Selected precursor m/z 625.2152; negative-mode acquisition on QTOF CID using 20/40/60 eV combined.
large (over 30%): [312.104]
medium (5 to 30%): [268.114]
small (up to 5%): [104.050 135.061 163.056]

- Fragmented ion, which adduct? [2M-H]-
- Monoisotopic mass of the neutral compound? 313.1114
- Any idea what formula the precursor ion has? C36H31F2N2O6-
- Peak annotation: 312.104 C18H15FNO3-, 268.114 C17H15FNO-, 135.061 C9H8F-
- Annotate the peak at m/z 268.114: C17H15FNO-
- Formula: C18H16FNO3
- RDB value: 11
- Groups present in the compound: carboxylic acid; amide; benzene ring; aryl fluoride
- Best-matching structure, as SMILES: O=C(O)c1cccc(CNC(=O)C2CC2c2ccc(F)cc2)c1
